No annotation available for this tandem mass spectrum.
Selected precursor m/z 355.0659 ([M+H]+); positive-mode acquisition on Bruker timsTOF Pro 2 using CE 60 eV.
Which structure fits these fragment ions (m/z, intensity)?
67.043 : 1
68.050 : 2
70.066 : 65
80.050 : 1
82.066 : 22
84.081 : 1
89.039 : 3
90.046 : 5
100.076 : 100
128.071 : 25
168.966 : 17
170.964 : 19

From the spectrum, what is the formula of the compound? C15H19BrN2O3
Output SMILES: CN(Cc1ccccc1Br)C(=O)CN1CCCC1C(=O)O
